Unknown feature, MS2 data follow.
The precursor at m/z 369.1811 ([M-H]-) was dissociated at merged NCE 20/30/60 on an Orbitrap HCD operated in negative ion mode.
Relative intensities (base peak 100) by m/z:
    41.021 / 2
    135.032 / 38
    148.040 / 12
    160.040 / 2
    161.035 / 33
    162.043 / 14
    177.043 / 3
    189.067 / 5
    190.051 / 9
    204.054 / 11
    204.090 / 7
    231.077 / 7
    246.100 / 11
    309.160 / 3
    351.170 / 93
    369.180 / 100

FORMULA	C21H26N2O4
SMILES	Cc1ccccc1CC(C)(C)NCC(O)c1ccc(O)c2c1OCC(=O)N2
